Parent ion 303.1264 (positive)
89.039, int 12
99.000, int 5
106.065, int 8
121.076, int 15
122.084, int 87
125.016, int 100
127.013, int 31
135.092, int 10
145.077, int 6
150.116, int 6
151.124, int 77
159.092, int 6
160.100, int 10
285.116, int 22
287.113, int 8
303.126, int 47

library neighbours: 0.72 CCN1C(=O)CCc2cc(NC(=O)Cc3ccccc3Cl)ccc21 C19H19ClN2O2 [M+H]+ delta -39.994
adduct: [M+H]+
formula: C17H19ClN2O
rdbe: 9
smiles: Clc1ccc(CC(=O)Nc2ccc(C)cc2NCC)cc1
instrument: Bruker timsTOF Pro 2
collision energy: stepped 20/40/60 eV
ccs: 173.8
